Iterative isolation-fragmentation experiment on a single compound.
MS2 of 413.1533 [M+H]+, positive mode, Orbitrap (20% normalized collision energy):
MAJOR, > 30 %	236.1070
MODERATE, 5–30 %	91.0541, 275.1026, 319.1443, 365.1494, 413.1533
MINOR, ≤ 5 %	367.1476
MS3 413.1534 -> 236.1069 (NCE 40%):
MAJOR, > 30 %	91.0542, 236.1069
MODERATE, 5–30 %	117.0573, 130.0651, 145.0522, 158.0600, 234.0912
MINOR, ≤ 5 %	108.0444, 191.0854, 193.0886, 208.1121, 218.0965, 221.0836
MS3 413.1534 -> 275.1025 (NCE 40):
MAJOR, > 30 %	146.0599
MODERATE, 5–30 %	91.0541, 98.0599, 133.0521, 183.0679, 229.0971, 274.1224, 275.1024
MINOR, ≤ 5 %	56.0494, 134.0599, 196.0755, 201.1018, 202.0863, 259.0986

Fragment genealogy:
C22H25N2O4S+ -(C6H11NO3S)-> C16H14NO+
C22H25N2O4S+ -(C8H10S)-> C14H15N2O4+
1. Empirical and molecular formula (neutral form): C22H24N2O4S
2. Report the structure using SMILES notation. CSCCC(NC(=O)Cn1ccc2cc(OCc3ccccc3)ccc21)C(=O)O
